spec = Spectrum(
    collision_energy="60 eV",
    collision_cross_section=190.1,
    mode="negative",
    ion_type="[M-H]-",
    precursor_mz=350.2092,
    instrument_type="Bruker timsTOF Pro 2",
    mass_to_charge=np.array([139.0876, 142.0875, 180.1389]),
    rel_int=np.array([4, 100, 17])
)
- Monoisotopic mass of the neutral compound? 351.2158
- Which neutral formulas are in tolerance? C18H35ClFNS (+0.6 ppm), C18H29N3O4 (+1.9 ppm), C16H34FN3S2 (-3.8 ppm), C18H29F4NO (-5.8 ppm), C23H29NO2 (-9.5 ppm); 26 CHNOPSFCl formulas within 10 ppm
- Assigned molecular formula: C18H29N3O4
- Deduced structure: C1CCCN1C(=O)N1CCCC(C(=O)NC2(C(=O)O)CCCCC2)C1
